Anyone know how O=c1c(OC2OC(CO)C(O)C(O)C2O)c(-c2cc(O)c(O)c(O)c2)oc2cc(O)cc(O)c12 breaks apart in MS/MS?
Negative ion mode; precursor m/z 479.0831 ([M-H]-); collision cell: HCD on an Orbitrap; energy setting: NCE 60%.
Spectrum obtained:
151.0028;14
178.9976;14
214.0260;9
242.0211;10
270.0158;21
271.0237;82
287.0187;42
316.0213;100
